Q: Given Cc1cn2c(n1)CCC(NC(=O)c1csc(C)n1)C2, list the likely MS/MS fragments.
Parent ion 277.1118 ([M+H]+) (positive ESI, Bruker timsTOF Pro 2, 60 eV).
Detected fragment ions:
strong (>30%): 95.0609 [C5H7N2+] 96.0686 [C5H8N2+] 120.0687 [C7H8N2+] 126.0019 [C5H4NOS+] 133.0764 [C8H9N2+] 135.0921 [C8H11N2+] 178.0987 [C9H12N3O+]
medium (5-30%): 84.9747 98.0066 [C4H4NS+] 100.0223 [C4H6NS+] 109.0764 [C6H9N2+] 119.0606 [C7H7N2+]
Collision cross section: 164.8
